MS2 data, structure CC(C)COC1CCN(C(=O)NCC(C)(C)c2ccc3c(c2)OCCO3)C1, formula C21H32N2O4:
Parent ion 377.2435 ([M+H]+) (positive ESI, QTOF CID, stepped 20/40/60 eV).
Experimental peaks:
HIGH [30-100%]: 144.1390; 149.0602; 170.1181; 377.2445
MID [5-30%]: 70.0661; 114.0556; 187.1447; 191.1075; 241.1921
LOW [0-5%]: 86.0247; 88.0766; 121.0652; 123.0446; 136.0527; 137.0599; 163.0760; 234.1135
Ion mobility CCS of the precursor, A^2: 194.0
